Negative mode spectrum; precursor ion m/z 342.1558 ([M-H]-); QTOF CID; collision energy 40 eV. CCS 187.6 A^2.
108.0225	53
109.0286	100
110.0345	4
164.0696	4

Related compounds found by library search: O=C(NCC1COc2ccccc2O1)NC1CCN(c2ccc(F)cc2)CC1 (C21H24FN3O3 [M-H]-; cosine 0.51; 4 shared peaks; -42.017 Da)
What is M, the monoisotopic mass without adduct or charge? 343.1644
Formula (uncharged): C17H21N5O3
Which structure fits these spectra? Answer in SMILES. O=C(NCc1nnc2n1CCCC2)NCC1COc2ccccc2O1
What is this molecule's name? 1-[(2,3-dihydro-1,4-benzodioxin-2-yl)methyl]-3-({5H,6H,7H,8H-[1,2,4]triazolo[4,3-a]pyridin-3-yl}methyl)urea
